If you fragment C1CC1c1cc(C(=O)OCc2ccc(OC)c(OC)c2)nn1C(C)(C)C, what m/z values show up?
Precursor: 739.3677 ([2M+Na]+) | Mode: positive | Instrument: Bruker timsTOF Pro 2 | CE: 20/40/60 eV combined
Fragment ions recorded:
# tall
381.179,151.076
# medium
325.117
# short
739.368,337.189,281.127,245.127
